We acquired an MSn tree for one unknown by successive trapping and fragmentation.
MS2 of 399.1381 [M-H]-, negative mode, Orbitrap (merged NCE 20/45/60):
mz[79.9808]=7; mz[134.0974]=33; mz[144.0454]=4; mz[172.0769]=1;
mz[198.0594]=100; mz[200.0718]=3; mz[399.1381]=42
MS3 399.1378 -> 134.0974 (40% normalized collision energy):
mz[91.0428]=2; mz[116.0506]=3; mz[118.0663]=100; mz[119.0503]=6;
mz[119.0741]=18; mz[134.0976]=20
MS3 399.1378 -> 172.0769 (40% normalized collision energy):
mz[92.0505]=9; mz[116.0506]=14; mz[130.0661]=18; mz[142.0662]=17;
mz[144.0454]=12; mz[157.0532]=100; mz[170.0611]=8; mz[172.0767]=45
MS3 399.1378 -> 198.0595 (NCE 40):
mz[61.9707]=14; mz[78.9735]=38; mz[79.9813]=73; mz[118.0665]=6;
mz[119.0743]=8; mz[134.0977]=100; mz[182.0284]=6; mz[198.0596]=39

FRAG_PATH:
C21H23N2O4S- -(C12H11NO4S)-> C9H12N-
C21H23N2O4S- -(C10H13NO3S)-> C11H10NO-
C21H23N2O4S- -(C12H11NO2)-> C9H12NO2S-
Formula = C21H24N2O4S
Smiles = CC(C)c1cccc(S(=O)(=O)NC(=O)CCC2Cc3ccccc3NC2=O)c1
